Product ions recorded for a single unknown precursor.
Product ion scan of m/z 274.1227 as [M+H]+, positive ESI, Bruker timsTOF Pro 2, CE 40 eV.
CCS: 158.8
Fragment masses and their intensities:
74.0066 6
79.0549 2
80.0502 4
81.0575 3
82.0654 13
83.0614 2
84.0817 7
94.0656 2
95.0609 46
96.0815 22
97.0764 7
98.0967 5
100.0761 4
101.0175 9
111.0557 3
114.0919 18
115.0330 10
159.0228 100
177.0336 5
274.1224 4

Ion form [M+H]+; neutral M computed as 274.1227 - 1.0073 = 273.1154.
10 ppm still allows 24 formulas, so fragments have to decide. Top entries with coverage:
C9H13F2N7O +1.7 ppm, 87%
C11H19N3O3S +2.6 ppm, 96%
C9H21FNO5P +4.7 ppm, 50%
C12H12FN7 +5.9 ppm, 39%
C9H16FN7S -6.5 ppm, 48%
m/z 115.0330 -> C4H7N2S+ (from C11H19N3O3S); no match within C9H13F2N7O.
C11H19N3O3S is favoured by the fragmentation data (+2.6 ppm; RDBE 4).
The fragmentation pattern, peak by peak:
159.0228 C5H7N2O2S+, loss of C6H13NO
115.0330 C4H7N2S+, loss of C7H13NO3
114.0919 C6H12NO+, loss of C5H8N2O2S
101.0175 C3H5N2S+, loss of C8H15NO3
97.0764 C5H9N2+, loss of C6H11NO3S
96.0815 C6H10N+, loss of C5H10N2O3S
95.0609 C5H7N2+, loss of C6H13NO3S
84.0817 C5H10N+, loss of C6H10N2O3S
82.0654 C5H8N+, loss of C6H12N2O3S
Putative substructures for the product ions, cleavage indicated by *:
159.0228 *S(=O)(=O)c1cn(C)c(C)n1
114.0919 *N1CC(C)C(CO)C1
97.0764 *c1cn(C)c(C)n1
96.0815 *CC1CN(*)CC1C
The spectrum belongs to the C11H19N3O3S compound Cc1nc(S(=O)(=O)N2CC(C)C(CO)C2)cn1C.
